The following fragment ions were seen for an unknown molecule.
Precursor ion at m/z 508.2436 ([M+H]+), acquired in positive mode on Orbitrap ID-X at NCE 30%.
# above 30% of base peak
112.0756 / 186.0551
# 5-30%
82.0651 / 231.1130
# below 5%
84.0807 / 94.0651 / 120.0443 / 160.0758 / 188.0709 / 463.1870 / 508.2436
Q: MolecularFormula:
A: C29H29N7O2
Q: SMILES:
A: Cc1cc(NC(=O)c2cccc(NC(=O)C=CCN(C)C)c2)ccc1Nc1nccc(-c2cccnc2)n1
Q: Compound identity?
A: JNK-IN-8
